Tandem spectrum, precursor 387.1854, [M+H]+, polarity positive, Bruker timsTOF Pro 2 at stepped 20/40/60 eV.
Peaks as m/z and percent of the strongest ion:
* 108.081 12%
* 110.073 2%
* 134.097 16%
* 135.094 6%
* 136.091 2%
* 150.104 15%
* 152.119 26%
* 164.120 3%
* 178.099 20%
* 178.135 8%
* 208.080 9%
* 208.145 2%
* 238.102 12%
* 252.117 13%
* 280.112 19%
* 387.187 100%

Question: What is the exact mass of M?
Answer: 386.1776
Question: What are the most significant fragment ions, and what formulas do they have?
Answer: 280.112 C13H18N3O2S+, 252.117 C12H18N3OS+, 238.102 C11H16N3OS+, 208.080 C11H14NOS+, 178.099 C9H12N3O+, 152.119 C8H14N3+, 150.104 C8H12N3+, 108.081 C7H10N+
Question: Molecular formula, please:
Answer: C20H26N4O2S
Question: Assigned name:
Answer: N-(2-methyl-4,5,6,7-tetrahydro-2H-indazol-3-yl)-2-({[(4-methylphenyl)carbamoyl]methyl}sulfanyl)propanamide
Question: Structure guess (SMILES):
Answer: c1cc(C)ccc1NC(=O)CSC(C)C(=O)Nc1c2c(nn1C)CCCC2
